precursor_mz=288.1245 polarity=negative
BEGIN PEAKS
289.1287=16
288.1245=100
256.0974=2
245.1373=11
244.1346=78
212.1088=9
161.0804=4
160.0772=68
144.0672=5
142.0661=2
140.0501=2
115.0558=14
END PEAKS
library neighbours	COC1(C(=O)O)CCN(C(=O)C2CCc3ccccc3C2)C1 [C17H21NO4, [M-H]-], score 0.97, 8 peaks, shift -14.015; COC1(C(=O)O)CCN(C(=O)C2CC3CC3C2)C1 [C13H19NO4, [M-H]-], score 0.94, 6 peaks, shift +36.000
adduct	[M-H]-
neutral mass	289.1314
formula	C16H19NO4
smiles	COC1(C(=O)O)CCN(C(=O)C2Cc3ccccc3C2)C1
instrument	Bruker timsTOF Pro 2
collision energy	20/40/60 eV combined
ccs	175.7
